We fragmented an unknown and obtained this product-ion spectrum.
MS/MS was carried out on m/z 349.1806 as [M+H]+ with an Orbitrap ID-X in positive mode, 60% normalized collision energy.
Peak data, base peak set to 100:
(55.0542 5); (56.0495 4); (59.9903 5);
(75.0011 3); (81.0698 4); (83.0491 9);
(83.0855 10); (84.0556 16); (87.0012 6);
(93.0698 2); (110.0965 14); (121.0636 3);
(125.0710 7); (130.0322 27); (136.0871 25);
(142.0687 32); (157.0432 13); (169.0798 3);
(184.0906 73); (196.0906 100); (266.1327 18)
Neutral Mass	348.1732
Precursor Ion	C16H25N6OS+
Fragments	196.0906 C9H14N3S+, 184.0906 C8H14N3S+, 136.0871 C7H10N3+
Formula	C16H24N6OS
Rdbe	8
Groups	alcohol; aniline nitrogen; piperidine
Smiles	c1nc(C2(O)CCN(c3nc(C4CCCCC4)ns3)CC2)n(C)n1
